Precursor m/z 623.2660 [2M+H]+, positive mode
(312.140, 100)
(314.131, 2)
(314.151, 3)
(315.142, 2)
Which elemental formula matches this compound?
C14H21N3O3S
MS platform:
Bruker timsTOF Pro 2
Energy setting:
20 eV
CCS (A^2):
235.3
